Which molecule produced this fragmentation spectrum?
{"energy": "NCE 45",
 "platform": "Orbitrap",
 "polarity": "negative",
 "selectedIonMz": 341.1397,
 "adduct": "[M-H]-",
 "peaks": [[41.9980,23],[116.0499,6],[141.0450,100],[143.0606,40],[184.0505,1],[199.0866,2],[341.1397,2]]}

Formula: C21H18N4O
Smiles: N(N=Cc1c[nH]c2ccccc12)C(=O)c1cc2cc(C)ccc2nc1C
